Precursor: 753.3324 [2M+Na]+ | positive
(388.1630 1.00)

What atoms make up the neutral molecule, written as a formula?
C19H22F3N3O
MS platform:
Bruker timsTOF Pro 2
Which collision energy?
60 eV
Collision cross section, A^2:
261.3
